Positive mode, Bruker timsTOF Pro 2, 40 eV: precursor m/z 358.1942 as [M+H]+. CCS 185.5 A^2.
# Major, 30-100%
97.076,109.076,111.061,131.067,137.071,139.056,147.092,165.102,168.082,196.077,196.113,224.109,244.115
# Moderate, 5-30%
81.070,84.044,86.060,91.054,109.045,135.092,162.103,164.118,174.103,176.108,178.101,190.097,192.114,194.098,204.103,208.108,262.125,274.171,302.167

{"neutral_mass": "357.1864", "formula": "C17H25F2N3O3", "rdbe": "6", "smiles": "C1(NC(=O)C(F)(F)C2(O)CCCCC2)CCOC1c1cn(C)nc1C"}
